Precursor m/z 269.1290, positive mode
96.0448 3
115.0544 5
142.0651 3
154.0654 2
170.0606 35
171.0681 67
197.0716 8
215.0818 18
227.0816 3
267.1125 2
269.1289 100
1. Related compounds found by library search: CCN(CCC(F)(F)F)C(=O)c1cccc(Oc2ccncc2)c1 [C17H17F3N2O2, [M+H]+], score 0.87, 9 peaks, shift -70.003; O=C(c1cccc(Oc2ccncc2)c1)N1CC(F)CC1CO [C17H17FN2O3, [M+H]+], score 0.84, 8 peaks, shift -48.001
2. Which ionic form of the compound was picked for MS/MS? [M+H]+
3. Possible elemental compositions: C16H16N2O2 (+2.0 ppm), C15H21ClO2 (-4.8 ppm), C8H21ClN6S (-7.3 ppm); 19 CHNOPSFCl formulas within 10 ppm
4. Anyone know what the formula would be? C16H16N2O2
5. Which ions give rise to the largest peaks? 215.0818 C12H11N2O2+; 171.0681 C11H9NO+; 170.0606 C11H8NO+
6. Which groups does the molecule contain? amide; benzene ring; pyridine
7. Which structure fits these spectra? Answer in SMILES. O=C(NCC1CC1)c1cccc(Oc2ccncc2)c1
8. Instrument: Bruker timsTOF Pro 2
9. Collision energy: stepped 20/40/60 eV
10. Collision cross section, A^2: 172.7
